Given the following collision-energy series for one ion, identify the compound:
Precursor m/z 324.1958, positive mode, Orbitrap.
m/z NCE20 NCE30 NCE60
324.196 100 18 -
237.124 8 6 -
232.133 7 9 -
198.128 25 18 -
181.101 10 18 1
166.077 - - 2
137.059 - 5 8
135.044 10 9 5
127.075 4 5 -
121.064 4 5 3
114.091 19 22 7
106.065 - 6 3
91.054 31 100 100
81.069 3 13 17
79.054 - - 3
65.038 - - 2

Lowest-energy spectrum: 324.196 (C21H26NO2+) on top. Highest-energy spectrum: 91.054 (C7H7+) on top.
Ion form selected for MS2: [M+H]+. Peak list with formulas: 198.128 C14H16N+; 181.101 C14H13+; 135.044 C8H7O2+; 114.091 C6H12NO+; 91.054 C7H7+; 81.069 C6H9+. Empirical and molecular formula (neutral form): C21H25NO2. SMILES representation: O=C(O)C1CCC(N(Cc2ccccc2)Cc2ccccc2)CC1.
